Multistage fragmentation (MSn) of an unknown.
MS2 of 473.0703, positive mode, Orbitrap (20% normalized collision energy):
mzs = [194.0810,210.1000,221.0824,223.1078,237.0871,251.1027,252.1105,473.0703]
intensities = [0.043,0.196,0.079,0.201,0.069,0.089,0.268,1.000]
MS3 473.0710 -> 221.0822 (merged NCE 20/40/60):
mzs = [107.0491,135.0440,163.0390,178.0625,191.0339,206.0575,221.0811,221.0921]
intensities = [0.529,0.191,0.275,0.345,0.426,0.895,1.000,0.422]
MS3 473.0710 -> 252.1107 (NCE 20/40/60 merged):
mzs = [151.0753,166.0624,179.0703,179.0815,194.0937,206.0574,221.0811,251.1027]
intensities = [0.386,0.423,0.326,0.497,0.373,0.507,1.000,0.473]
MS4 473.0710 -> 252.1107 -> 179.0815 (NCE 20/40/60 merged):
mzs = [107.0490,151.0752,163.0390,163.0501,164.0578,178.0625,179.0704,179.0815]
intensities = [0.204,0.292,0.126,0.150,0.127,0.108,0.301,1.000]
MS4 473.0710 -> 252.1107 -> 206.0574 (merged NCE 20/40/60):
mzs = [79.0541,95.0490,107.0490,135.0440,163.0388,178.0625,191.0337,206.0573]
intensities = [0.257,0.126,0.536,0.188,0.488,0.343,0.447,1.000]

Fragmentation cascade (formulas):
C22H22BrN2O5+ -(C10H6BrO)-> C12H16N2O4+ -(C3H5O2)-> C9H11N2O2+
C22H22BrN2O5+ -(C10H6BrO)-> C12H16N2O4+ -(CH6N2)-> C11H10O4+
- Which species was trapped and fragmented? [M+H]+
- Which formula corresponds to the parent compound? C22H21BrN2O5
- Inferred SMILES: COc1cc(OC)c(OC)cc1C=NNC(=O)COc1ccc2ccccc2c1Br
